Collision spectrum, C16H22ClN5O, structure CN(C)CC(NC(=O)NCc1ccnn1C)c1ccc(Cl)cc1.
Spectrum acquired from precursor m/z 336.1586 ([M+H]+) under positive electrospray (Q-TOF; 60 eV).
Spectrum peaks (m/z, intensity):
strong (>30%): 91.0547 95.0611 132.0819 146.0973 147.1050 167.0506 182.0739
medium (5-30%): 103.0551 104.0621 105.0703 119.0737 125.0161 131.0738 139.0315 144.0817 166.0424
Ion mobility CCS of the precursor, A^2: 179.4
